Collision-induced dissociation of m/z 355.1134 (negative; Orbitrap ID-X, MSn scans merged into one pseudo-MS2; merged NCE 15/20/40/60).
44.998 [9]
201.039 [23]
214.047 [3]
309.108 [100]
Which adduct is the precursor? [M+HCOO]-. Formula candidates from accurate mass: C15H19FN2O2S (+0.2 ppm), C13H13F3N6 (-0.6 ppm), C10H20ClFN6S (+3.0 ppm), C10H14F4N6O (-4.3 ppm), C10H14N8O4 (+4.5 ppm); 19 CHNOPSFCl formulas within 5 ppm. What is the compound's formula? C13H13F3N6. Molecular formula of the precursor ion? C14H14F3N6O2-. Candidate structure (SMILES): Cn1cc(CCNc2nccn3nc(C(F)(F)F)cc23)cn1.
